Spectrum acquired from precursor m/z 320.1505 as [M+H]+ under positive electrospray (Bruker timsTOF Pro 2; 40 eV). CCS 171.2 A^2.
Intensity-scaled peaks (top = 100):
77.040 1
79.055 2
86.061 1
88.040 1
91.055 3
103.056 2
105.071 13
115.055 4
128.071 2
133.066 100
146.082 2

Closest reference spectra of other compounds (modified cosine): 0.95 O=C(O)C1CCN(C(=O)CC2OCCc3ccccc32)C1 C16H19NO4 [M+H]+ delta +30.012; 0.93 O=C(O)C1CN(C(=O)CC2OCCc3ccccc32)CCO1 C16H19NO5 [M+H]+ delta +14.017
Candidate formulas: C10H21N7O3S (+1.8 ppm), C8H23F2N7S2 (+2.4 ppm), C17H21NO5 (+3.9 ppm), C7H20ClF2N9O (-4.8 ppm); 34 CHNOPSFCl formulas within 10 ppm
From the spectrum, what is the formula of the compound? C17H21NO5
Which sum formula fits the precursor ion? C17H22NO5+
Annotate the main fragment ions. 133.066 C9H9O+, 115.055 C9H7+, 105.071 C8H9+
Detected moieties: carboxylic acid; amide; benzene ring; morpholine
Inferred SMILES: O=C(O)CC1CN(C(=O)CC2OCCc3ccccc32)CCO1
